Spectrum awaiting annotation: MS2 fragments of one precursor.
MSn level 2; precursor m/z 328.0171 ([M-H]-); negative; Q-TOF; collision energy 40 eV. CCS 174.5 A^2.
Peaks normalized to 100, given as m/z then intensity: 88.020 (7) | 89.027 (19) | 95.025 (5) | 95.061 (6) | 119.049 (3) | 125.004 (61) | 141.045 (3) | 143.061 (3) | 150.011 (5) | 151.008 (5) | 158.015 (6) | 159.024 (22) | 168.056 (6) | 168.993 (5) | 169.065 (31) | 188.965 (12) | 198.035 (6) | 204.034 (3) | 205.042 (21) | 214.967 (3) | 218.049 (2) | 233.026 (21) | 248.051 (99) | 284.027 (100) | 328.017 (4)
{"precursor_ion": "C12H11ClN3O4S-", "fragments": "284.027 C11H11ClN3O2S-, 248.051 C11H10N3O2S-, 159.024 C5H7N2O2S-, 95.061 C5H7N2-, 89.027 C6H3N-, 88.020 C6H2N-", "formula": "C12H12ClN3O4S", "rdbe": "8", "smiles": "Cc1nc(S(=O)(=O)Nc2ccc(C(=O)O)c(Cl)c2)cn1C"}
